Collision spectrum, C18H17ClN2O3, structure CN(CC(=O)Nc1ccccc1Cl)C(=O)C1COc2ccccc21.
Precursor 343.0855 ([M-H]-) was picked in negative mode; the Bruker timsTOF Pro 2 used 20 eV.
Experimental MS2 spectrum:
126.011 : 5 | 197.048 : 100 | 216.067 : 20 | 343.086 : 4
